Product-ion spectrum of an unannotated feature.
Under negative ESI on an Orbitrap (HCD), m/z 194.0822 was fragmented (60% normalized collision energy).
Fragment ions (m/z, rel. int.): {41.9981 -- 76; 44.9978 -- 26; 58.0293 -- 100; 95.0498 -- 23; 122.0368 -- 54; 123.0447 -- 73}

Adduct [M-H]- -> M = 194.0822 + 1.0073 = 195.0895 Da
3 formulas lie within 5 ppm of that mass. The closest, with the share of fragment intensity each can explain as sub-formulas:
C10H13NO3 -0.3 ppm, 100%
C8H15F2NS +0.8 ppm, 0%
C5H14ClN5O +4.0 ppm, 86%
C10H13NO3 accounts for the largest share of fragment intensity and is selected (-0.3 ppm, RDBE 5).
Explained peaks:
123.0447 C7H7O2-, loss of C3H5NO
122.0368 C7H6O2-, loss of C3H6NO
95.0498 C6H7O-, loss of C4H5NO2
58.0293 C2H4NO-, loss of C8H8O2
41.9981 CNO-, loss of C9H12O2; cyanate
Interpreted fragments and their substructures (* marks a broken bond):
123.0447 *Cc1ccc(O)c(O)c1
122.0368 *Cc1ccc(O)c(O)c1
58.0293 *NC(C)=O
Biosynthetic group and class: Alkaloids > Tyrosine alkaloids
It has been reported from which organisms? Apis mellifera
Assigned: N-Acetyldopamine / C10H13NO3 / CC(=O)NCCc1ccc(O)c(O)c1
